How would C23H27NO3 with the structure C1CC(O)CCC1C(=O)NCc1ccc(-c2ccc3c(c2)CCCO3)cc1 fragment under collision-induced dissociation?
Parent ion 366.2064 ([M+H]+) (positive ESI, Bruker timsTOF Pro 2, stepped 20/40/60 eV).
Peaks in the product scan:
below 5%: m/z 152.0628 [C12H8+]	165.0705 [C13H9+]
5-30%: m/z 195.0811 [C14H11O+]	167.0866 [C13H11+]
above 30% of base peak: m/z 223.1127 [C16H15O+]
Ion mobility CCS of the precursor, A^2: 205.3
